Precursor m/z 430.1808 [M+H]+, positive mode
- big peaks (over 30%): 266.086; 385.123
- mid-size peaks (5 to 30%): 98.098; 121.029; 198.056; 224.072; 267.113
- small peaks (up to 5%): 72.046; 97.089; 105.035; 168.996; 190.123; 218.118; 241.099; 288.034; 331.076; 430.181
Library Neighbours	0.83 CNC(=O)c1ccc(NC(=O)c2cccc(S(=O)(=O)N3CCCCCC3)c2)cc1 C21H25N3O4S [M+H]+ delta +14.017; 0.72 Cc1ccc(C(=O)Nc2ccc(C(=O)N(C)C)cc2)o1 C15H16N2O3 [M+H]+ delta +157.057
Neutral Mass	429.1722
Formula	C22H27N3O4S
Precursor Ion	C22H28N3O4S+
Fragments	385.123 C20H21N2O4S+; 331.076 C16H15N2O4S+; 267.113 C16H15N2O2+; 266.086 C13H16NO3S+; 224.072 C14H10NO2+; 168.996 C7H5O3S+; 105.035 C7H5O+; 98.098 C6H12N+
Smiles	CN(C)C(=O)c1ccc(NC(=O)c2cccc(S(=O)(=O)N3CCCCCC3)c2)cc1
Instrument	Bruker timsTOF Pro 2
Collision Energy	40 eV
Ccs	200.2
